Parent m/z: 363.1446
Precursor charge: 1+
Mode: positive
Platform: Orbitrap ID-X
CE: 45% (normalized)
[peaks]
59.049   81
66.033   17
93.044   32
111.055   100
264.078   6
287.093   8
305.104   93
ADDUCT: [M]+
FORMULA: C20H19N4O3+
PRECURSOR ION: C20H19N4O3+
FRAGMENTS: 305.104 C17H13N4O2+; 287.093 C17H11N4O+; 93.044 C5H5N2+; 59.049 C3H7O+
CLASS: Benzenoids > Naphthalenes
SMILES: COCCn1c2c([n+](Cc3cnccn3)c1C)C(=O)c1ccccc1C2=O
NAME: Sepantronium
